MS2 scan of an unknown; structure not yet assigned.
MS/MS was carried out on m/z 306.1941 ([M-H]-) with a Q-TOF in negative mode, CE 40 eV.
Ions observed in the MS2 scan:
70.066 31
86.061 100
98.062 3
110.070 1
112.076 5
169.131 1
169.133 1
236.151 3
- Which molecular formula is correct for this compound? C15H25N5O2
- Functional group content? amide, urea, pyrazole
- SMILES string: CCCC(=O)N1CCCN(C(=O)Nc2cc(C)nn2C)CC1
- Identity: 4-butanoyl-N-(1,3-dimethyl-1H-pyrazol-5-yl)-1,4-diazepane-1-carboxamide
